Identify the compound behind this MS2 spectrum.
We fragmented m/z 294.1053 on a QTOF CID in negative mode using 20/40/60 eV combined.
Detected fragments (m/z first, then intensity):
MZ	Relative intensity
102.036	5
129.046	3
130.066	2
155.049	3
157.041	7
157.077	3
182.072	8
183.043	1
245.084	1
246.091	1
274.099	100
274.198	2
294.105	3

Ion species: [M-H]-
Which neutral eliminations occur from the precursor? FH (hydrogen fluoride) to 274.099
Chemical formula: C17H14FN3O
Name: N-(2-fluorophenyl)-3-(4-methylphenyl)-1H-pyrazole-5-carboxamide
Best-matching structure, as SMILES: Cc1ccc(-c2cc(C(=O)Nc3ccccc3F)[nH]n2)cc1
